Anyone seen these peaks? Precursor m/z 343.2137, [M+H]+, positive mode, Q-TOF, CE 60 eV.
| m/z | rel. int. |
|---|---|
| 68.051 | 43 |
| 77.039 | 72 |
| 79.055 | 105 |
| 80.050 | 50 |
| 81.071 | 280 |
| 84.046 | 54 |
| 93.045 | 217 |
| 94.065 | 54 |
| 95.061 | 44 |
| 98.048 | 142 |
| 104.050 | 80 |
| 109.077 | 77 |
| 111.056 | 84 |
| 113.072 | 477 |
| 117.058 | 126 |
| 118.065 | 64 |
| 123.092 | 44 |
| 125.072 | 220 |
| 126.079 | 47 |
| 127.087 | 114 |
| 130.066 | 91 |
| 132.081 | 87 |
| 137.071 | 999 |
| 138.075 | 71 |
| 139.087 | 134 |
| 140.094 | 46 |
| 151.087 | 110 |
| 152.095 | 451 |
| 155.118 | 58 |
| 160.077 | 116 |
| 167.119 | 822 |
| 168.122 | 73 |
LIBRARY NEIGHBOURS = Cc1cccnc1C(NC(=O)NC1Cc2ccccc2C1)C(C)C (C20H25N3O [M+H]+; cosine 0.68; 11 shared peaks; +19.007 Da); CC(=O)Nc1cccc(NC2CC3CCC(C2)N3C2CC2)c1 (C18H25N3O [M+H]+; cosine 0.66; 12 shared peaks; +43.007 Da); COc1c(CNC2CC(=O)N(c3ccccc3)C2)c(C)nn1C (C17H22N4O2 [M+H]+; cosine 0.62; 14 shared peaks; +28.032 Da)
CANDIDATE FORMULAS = C16H27FN4O3 (-0.9 ppm), C19H26N4O2 (+2.5 ppm), C11H30N6O4S (+4.4 ppm), C24H26N2 (-9.3 ppm); 33 CHNOPSFCl formulas within 10 ppm
FORMULA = C19H26N4O2
FRAGMENTS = 167.119 C9H15N2O+, 152.095 C8H12N2O+, 139.087 C7H11N2O+, 137.071 C7H9N2O+, 125.072 C6H9N2O+, 113.072 C5H9N2O+, 98.048 C4H6N2O+, 93.045 C5H5N2+
SMILES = COc1c(CNC2CC(=O)N(c3ccccc3)C2)c(C(C)C)nn1C
